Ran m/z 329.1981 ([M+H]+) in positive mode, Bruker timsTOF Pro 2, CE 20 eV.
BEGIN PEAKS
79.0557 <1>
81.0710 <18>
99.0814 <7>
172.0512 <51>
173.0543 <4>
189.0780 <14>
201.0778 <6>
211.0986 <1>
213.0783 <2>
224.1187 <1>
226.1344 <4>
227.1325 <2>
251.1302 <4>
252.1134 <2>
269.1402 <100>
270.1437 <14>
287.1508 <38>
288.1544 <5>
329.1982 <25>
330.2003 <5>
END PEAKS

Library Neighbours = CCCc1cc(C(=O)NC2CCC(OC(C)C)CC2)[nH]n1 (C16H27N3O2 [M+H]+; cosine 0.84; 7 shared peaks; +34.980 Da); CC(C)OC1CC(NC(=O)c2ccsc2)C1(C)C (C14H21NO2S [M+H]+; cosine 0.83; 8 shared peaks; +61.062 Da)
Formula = C18H24N4O2
Precursor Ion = C18H25N4O2+
Fragments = 287.1508 C15H19N4O2+; 269.1402 C15H17N4O+; 251.1302 C15H15N4+; 201.0778 C10H9N4O+; 189.0780 C9H9N4O+; 172.0512 C9H6N3O+; 99.0814 C6H11O+; 81.0710 C6H9+
Groups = amide; benzene ring
Name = N-[2,2-dimethyl-3-(propan-2-yloxy)cyclobutyl]-2-phenyl-2H-1,2,3-triazole-4-carboxamide
Smiles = O(C(C)C)C1CC(NC(=O)c2cnn(-c3ccccc3)n2)C1(C)C
